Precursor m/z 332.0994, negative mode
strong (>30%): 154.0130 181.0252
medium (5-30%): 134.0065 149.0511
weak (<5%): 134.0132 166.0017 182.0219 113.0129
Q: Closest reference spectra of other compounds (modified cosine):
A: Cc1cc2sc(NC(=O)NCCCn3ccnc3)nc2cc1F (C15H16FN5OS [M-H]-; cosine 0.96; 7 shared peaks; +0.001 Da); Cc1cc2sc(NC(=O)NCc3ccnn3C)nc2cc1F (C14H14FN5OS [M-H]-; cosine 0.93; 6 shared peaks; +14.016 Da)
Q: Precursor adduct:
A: [M-H]-
Q: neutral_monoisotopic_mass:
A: 333.1060
Q: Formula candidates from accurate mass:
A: C15H16FN5OS (+2.2 ppm), C8H24N5O3PS2 (+2.6 ppm), C9H18F3N5O3S (-4.7 ppm), C18H15N5S (+5.6 ppm), C13H26Cl2FNOS (-8.8 ppm); 63 CHNOPSFCl formulas within 10 ppm
Q: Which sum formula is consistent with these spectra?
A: C15H16FN5OS
Q: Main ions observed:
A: 181.0252 C8H6FN2S-, 154.0130 C7H5FNS-, 134.0065 C7H4NS-
Q: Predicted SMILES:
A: Cc1cc2sc(NC(=O)NCCc3ccn(C)n3)nc2cc1F
Q: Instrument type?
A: Bruker timsTOF Pro 2
Q: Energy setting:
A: 60 eV
Q: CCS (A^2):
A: 184.2
